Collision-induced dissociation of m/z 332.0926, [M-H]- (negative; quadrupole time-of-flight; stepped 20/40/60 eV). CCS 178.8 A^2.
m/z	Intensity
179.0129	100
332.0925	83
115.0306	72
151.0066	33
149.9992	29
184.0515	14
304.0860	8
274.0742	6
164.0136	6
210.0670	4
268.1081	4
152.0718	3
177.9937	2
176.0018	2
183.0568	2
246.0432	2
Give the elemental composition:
C15H16ClN5O2
Tentative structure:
CC1(C)OCC2CC21NC(=O)c1ccc(-n2cnnn2)cc1Cl
Molecule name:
2-chloro-N-{2,2-dimethyl-3-oxabicyclo[3.1.0]hexan-1-yl}-4-(1H-1,2,3,4-tetrazol-1-yl)benzamide
